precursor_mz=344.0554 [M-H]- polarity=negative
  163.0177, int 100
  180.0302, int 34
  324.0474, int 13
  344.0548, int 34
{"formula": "C15H11F4NO4", "precursor_ion": "C15H10F4NO4-", "fragments": "324.0474 C15H9F3NO4-; 180.0302 C8H6NO4-; 163.0177 C7H3F4-", "smiles": "COC(=O)c1ccc(CNC(=O)c2ccc(F)cc2C(F)(F)F)o1", "instrument": "Bruker timsTOF Pro 2", "collision_energy": "20 eV", "ccs": "175.2"}
